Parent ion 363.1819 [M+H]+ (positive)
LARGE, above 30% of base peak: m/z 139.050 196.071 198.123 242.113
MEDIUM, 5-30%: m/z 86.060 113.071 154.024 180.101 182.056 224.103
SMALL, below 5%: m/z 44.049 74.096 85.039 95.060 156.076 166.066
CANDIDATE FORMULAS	C13H23F5N4O2 (+1.4 ppm), C11H20F2N10O2 (+2.1 ppm), C18H23FN4O3 (-2.2 ppm), C17H30O6S (-4.7 ppm); 35 CHNOPSFCl formulas within 5 ppm
FORMULA	C18H23FN4O3
FRAGMENTS	198.123 C9H16N3O2+, 196.071 C8H10N3O3+, 139.050 C6H7N2O2+
SMILES	O=C(Nc1ccc(CC)c(F)c1)N1CCC2(C1)NC(=O)N(C(C)C)C2=O
INSTRUMENT	Orbitrap ID-X
COLLISION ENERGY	30% (normalized)
